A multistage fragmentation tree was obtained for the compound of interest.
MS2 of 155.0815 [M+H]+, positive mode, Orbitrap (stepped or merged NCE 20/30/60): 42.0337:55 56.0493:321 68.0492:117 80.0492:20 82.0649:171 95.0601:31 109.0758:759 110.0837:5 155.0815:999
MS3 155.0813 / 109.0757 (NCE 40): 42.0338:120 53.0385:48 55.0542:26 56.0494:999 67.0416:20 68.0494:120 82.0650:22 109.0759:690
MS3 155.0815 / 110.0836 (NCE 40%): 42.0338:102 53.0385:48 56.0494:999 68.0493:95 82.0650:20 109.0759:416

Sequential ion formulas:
C7H11N2O2+, minus CH2O2 gives C6H9N2+
C7H11N2O2+, minus CHO2 gives C6H10N2+
Formula	C7H10N2O2
Smiles	Cc1c(CC(=O)O)cnn1C
